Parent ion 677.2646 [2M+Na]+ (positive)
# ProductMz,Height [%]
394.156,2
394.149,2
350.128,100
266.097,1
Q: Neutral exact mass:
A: 327.1383
Q: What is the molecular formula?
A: C18H18FN3O2
Q: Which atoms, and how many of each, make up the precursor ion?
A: C36H36F2N6NaO4+
Q: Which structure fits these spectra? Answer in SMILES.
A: c1(C(C)NC(=O)c2c(C)nn(-c3ccc(F)cc3)c2C)ccco1
Q: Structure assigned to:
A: 1-(4-fluorophenyl)-N-[1-(furan-2-yl)ethyl]-3,5-dimethyl-1H-pyrazole-4-carboxamide
Q: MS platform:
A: Bruker timsTOF Pro 2
Q: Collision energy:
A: 20/40/60 eV combined
Q: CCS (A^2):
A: 259.9
